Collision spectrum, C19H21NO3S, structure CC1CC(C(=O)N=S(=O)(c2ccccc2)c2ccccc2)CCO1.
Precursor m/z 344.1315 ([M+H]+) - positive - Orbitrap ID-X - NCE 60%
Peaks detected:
mz: [218.0637, 125.0292, 93.0572, 55.0541, 125.0056, 81.0698, 95.0490, 97.0105]
intensity: [100, 77, 62, 29, 15, 14, 14, 14]
